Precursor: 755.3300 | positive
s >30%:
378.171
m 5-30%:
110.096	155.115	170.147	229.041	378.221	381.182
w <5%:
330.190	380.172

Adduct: [2M+H]+
Neutral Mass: 377.1619
Formula: C18H24ClN5O2
Precursor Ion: C36H49Cl2N10O4+
Fragments: 110.096 C7H12N+
Smiles: CCN1CCC(NC(=O)Cn2cc(-c3ccc(Cl)c(OC)c3)nn2)CC1
Instrument: Bruker timsTOF Pro 2
Collision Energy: 20/40/60 eV combined
